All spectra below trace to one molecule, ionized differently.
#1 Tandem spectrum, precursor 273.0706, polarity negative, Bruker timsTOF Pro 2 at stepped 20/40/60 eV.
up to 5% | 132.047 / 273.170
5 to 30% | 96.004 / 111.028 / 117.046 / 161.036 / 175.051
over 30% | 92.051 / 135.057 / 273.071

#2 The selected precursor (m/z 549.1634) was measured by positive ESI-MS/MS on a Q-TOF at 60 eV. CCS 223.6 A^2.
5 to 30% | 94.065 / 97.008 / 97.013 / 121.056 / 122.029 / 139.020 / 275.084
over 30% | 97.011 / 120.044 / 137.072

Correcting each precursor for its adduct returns 274.0779 from 273.0706 as [M-H]-; 274.0781 from 549.1634 as [2M+H]+.
Q: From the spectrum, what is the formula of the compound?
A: C14H14N2O2S
Q: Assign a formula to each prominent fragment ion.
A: from the [2M+H]+ precursor, 139.020 C7H7OS+, 137.072 C7H9N2O+, 120.044 C7H6NO+, 97.011 C5H5S+, 94.065 C6H8N+
Q: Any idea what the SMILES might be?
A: NC(=O)c1ccc(NC(=O)CCc2ccsc2)cc1
